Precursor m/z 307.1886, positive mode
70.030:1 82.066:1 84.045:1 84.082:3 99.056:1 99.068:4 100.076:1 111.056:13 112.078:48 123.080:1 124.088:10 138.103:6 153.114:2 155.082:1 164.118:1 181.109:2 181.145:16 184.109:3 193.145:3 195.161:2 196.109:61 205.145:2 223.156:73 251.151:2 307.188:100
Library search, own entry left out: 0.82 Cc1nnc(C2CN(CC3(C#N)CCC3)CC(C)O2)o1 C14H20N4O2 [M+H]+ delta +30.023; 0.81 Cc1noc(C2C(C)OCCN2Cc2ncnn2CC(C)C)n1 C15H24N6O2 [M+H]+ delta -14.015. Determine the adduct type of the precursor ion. [M+H]+. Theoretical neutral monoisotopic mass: 306.1804. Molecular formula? C14H22N6O2. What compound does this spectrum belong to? (2R,6R)-2-methyl-6-(5-methyl-1,3,4-oxadiazol-2-yl)-4-{[5-(propan-2-yl)-1H-1,2,4-triazol-3-yl]methyl}morpholine. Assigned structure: Cc1nnc(C2CN(Cc3n[nH]c(C(C)C)n3)CC(C)O2)o1. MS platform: Bruker timsTOF Pro 2. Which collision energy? stepped 20/40/60 eV. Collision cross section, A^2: 169.6.
